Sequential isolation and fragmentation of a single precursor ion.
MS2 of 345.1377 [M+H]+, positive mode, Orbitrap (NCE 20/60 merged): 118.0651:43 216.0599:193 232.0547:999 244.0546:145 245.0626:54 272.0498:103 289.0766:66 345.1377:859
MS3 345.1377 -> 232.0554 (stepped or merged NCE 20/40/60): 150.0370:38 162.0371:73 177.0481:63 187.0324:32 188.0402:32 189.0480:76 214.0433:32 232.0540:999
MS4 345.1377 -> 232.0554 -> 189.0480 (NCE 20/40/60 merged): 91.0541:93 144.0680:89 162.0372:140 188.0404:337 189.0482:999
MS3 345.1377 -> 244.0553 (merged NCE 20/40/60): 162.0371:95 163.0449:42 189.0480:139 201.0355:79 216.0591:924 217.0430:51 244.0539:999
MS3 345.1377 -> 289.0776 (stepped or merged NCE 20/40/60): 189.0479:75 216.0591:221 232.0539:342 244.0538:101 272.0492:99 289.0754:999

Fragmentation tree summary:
C17H21N4O2S+ -(C4H8)-> C13H13N4O2S+
1. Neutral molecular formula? C17H20N4O2S
2. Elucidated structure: c1(C)cc(C)c2c(n1)sc1c(=O)n(CC(=O)NC(C)CC)cnc12
